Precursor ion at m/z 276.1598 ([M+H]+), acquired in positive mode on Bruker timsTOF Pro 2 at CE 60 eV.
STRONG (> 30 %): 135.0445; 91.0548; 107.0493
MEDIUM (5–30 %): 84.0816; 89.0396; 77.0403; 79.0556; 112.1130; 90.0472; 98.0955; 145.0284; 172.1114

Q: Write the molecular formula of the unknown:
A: C16H21NO3
Q: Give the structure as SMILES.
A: CC1(C)CCCN(C(=O)Cc2cccc(C(=O)O)c2)C1
